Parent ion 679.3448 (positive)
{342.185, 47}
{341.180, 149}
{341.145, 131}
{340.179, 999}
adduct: [2M+H]+
formula: C18H21N5O2
rdbe: 11
instrument: Bruker timsTOF Pro 2
collision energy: 40 eV
ccs: 270.8
